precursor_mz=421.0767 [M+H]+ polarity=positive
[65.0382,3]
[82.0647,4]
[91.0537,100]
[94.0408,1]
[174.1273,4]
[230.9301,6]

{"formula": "C19H21IN2O", "fragments": "230.9301 C7H4IO+; 91.0537 C7H7+; 82.0647 C5H8N+", "rdbe": "10", "class": "Organoheterocyclic compounds > Piperidines > Benzylpiperidines", "groups": "amide; tertiary amine; benzene ring; piperidine", "name": "4-IBP", "smiles": "O=C(NC1CCN(Cc2ccccc2)CC1)c1ccc(I)cc1", "instrument": "Orbitrap ID-X", "collision_energy": "NCE 60%"}
